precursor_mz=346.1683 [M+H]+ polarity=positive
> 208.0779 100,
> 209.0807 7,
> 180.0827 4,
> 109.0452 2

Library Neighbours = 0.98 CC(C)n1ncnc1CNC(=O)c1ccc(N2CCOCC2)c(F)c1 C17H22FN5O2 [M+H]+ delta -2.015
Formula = C17H20FN5O2
Fragments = 208.0779 C11H11FNO2+; 180.0827 C10H11FNO+
Smiles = O=C(NCc1nc(C2CC2)n[nH]1)c1ccc(N2CCOCC2)c(F)c1
Instrument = Bruker timsTOF Pro 2
Collision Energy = 40 eV
Ccs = 190.9
